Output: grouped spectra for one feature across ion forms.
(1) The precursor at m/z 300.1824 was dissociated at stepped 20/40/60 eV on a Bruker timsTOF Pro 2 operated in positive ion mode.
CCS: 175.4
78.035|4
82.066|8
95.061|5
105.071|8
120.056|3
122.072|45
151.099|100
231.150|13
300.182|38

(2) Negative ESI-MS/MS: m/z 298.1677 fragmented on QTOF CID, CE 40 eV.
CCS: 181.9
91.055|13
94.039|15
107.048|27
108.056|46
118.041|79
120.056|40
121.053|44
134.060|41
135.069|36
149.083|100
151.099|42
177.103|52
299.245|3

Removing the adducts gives 299.1751 from 300.1824 as [M+H]+; 299.1750 from 298.1677 as [M-H]-.
Formula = C16H21N5O
Fragments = from the [M+H]+ precursor, 231.150 C14H19N2O+; 151.099 C7H11N4+; 122.072 C6H8N3+; 105.071 C8H9+; 82.066 C5H8N+
Smiles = Cc1cccc(CNC(=O)CN2CCCC2c2nnc[nH]2)c1
